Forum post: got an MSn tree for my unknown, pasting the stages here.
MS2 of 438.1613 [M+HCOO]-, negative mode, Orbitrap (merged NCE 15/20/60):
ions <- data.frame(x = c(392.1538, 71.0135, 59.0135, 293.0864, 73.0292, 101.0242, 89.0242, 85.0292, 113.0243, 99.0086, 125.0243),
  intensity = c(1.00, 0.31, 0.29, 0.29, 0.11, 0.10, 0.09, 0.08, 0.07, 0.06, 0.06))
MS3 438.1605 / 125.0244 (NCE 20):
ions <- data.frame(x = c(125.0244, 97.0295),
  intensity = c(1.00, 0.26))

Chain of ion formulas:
C17H28NO12-, minus C11H23NO9 gives C6H5O3-
formula: C16H27NO10
class: Organooxygen compounds / Carbohydrates and carbohydrate conjugates
smiles: C1(O)C(OC(C#N)C(C)C)OC(COC2OCC(O)(CO)C2O)C(O)C1O
